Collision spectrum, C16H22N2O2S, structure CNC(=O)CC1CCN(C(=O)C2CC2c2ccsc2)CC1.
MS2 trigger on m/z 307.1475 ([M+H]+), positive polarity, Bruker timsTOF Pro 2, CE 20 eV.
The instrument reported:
+++ (30-100%):
157.134 [C8H17N2O+]	307.148 [C16H23N2O2S+]	151.022 [C8H7OS+]
++ (5-30%):
126.092 [C7H12NO+]	139.123 [C8H15N2+]	183.113 [C9H15N2O2+]
+ (0-5%):
123.027 [C7H7S+]	82.065 [C5H8N+]	140.107 [C8H14NO+]	155.118 [C8H15N2O+]
Ion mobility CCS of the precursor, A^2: 172.8
